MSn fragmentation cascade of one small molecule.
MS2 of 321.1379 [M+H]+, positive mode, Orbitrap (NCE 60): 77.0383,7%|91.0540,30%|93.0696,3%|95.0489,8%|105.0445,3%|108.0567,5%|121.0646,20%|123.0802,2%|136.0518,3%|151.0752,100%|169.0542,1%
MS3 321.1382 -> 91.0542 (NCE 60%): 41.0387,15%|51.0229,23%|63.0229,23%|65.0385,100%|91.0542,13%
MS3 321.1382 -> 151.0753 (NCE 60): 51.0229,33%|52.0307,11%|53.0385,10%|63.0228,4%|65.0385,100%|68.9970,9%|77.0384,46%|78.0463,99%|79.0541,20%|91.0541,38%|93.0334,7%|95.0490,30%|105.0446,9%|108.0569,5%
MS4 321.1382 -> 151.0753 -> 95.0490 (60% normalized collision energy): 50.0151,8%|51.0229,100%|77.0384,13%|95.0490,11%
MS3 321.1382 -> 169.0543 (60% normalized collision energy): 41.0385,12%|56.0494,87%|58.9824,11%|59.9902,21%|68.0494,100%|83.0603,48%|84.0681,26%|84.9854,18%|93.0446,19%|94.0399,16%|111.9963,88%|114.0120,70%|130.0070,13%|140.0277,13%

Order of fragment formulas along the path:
C15H21N4O2S+ -(C8H14N4O2S)-> C7H7+
C15H21N4O2S+ -(C6H10N4S)-> C9H11O2+ -(C3H4O)-> C6H7O+
C15H21N4O2S+ -(C9H12O2)-> C6H9N4S+
Formula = C15H20N4O2S
Smiles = COc1cc(CN2CCN(c3cnsn3)CC2)cc(OC)c1
